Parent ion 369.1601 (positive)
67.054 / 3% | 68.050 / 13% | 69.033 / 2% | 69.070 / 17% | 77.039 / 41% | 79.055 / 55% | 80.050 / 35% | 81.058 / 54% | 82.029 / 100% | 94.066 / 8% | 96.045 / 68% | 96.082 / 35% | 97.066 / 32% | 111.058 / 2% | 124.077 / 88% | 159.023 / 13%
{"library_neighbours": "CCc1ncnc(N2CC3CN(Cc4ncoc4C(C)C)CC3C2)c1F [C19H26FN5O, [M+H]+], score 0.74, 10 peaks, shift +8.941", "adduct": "[M+H]+", "formula": "C16H24N4O4S", "smiles": "Cc1nn(Cc2ncoc2C(C)C)c(C)c1S(=O)(=O)N1CCOCC1", "name": "4-[(3,5-dimethyl-1-{[5-(propan-2-yl)-1,3-oxazol-4-yl]methyl}-1H-pyrazol-4-yl)sulfonyl]morpholine", "instrument": "Bruker timsTOF Pro 2", "collision_energy": "60 eV", "ccs": "188.2"}
